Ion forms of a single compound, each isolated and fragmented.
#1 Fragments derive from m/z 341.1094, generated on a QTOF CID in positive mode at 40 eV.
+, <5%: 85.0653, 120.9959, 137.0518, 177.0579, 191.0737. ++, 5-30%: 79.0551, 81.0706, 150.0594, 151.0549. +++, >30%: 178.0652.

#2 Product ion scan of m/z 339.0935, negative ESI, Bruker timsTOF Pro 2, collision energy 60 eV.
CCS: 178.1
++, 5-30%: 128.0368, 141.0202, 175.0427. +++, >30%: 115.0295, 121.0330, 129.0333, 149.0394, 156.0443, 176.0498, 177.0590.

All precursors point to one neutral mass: 340.1021 from 341.1094 as [M+H]+, 340.1008 from 339.0935 as [M-H]-.
Provide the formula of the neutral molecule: C14H17FN4O3S
Annotate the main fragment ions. from the [M+H]+ precursor, 150.0594 C5H12NO2S+, 81.0706 C6H9+
Structure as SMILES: c1nc(-c2cc(NS(=O)(=O)CC3CCCCO3)ccc2F)n[nH]1
